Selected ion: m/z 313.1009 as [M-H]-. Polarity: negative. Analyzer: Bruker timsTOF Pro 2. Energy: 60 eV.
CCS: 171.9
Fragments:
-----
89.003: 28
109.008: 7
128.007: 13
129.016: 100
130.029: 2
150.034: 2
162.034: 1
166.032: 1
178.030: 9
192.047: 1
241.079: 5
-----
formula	C14H16F2N2O4
smiles	CCOC(=O)N1CCN(C(=O)c2c(O)cc(F)cc2F)CC1
